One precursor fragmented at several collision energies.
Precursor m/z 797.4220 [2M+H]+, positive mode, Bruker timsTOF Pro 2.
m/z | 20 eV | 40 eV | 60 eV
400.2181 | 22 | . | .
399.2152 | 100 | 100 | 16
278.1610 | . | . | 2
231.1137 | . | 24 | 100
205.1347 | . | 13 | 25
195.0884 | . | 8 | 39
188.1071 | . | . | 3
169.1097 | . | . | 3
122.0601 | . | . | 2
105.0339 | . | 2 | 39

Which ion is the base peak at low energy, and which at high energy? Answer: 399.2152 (C20H27N6O3+) and 231.1137 (C13H15N2O2+), respectively.
{"formula": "C20H26N6O3", "smiles": "CN(C)C(=O)Cn1cc(NC(=O)N2CCC(NC(=O)c3ccccc3)CC2)cn1"}
